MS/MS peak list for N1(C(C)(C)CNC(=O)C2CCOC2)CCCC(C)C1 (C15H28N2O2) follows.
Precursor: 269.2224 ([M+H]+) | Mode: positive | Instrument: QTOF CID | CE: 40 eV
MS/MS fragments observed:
69.035:2 71.050:13 72.081:100 83.086:5 98.061:2 99.045:35 100.113:72 152.108:9 170.118:28
CCS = 164.4
